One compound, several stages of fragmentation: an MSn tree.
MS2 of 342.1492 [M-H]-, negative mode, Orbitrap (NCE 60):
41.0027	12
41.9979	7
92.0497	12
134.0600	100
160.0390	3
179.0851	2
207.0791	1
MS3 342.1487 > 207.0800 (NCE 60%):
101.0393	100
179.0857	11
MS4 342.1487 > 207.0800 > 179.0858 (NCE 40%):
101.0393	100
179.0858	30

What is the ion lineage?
C23H20NO2- -(C8H9NO)-> C15H11O- -(CO)-> C14H11-
- From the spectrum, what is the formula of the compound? C23H21NO2
- Enter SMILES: CC(=O)c1cccc(NC(=O)c2ccccc2CCc2ccccc2)c1
